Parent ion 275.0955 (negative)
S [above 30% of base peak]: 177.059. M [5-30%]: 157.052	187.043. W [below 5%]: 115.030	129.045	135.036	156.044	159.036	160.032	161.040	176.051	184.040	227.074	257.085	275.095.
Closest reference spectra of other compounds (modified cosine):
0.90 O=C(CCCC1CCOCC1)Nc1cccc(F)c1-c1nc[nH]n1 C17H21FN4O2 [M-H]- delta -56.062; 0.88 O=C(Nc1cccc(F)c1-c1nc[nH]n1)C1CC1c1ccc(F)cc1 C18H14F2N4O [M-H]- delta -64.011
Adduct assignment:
[M-H]-
Give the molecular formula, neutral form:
C13H13FN4O2
Proposed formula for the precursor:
C13H12FN4O2-
Proposed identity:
(2R)-N-[3-fluoro-2-(1H-1,2,4-triazol-3-yl)phenyl]oxolane-2-carboxamide
Compound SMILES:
O=C(Nc1cccc(F)c1-c1nc[nH]n1)C1CCCO1
MS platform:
Bruker timsTOF Pro 2
Energy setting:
40 eV
Collision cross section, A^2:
157.9
